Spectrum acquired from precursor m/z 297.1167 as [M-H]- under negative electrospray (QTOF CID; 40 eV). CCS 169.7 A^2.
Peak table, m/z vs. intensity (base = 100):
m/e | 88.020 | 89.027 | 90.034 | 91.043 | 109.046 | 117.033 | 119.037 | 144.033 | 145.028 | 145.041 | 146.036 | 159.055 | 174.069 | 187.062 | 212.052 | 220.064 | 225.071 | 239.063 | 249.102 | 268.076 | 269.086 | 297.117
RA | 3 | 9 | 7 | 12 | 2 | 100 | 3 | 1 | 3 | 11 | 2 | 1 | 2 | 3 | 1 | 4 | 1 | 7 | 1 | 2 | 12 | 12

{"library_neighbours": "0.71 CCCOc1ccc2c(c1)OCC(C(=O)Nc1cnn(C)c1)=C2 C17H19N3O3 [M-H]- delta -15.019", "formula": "C16H15FN4O", "precursor_ion": "C16H14FN4O-", "neutral_losses": "C2H4 (ethylene) to 269.086", "groups": "amide, benzene ring, aryl fluoride", "smiles": "c1ccc(F)cc1CN(CC)C(=O)c1cccc2nn[nH]c12"}
